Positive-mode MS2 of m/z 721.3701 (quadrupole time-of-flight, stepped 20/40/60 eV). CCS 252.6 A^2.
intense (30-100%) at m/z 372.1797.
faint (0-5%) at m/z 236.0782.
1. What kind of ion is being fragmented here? [2M+Na]+
2. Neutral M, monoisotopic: 349.1903
3. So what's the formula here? C20H23N5O
4. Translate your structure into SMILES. CC(c1cccnc1)N(C)C(=O)NCCc1ccn(-c2ccccc2)n1
